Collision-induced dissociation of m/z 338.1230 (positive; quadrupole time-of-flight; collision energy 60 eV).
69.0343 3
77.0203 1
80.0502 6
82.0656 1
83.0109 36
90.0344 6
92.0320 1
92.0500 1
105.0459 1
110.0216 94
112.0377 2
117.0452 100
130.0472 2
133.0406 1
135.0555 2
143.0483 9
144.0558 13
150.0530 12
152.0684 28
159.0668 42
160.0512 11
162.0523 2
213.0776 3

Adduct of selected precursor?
[M+H]+
What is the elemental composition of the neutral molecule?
C15H14F3N5O
Annotate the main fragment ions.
159.0668 C8H7N4+, 152.0684 C6H9F3N+, 150.0530 C6H7F3N+, 117.0452 C7H5N2+, 110.0216 C3H3F3N+, 83.0109 C2H2F3+
To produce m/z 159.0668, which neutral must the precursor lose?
C7H8F3NO
Assigned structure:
FC(F)(F)CN1CCC(c2nc(-c3nccc4[nH]ccc34)no2)C1
